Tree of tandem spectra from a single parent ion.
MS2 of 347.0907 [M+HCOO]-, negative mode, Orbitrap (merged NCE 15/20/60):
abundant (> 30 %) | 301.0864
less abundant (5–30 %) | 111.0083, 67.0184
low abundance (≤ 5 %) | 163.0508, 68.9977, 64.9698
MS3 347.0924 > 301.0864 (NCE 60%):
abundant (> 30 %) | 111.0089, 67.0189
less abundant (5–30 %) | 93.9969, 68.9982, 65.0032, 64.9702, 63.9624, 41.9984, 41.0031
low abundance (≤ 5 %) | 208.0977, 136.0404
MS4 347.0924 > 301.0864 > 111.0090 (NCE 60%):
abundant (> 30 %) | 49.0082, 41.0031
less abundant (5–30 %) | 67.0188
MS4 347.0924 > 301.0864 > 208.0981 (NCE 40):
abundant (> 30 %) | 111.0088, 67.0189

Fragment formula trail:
C13H19N2O7S- -(CH2O2)-> C12H17N2O5S- -(CH3NO2S)-> C11H14NO3-
Question: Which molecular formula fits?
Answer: C12H18N2O5S
Question: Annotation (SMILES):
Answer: CCC1COCCN1C(=O)c1coc(S(=O)(=O)NC)c1
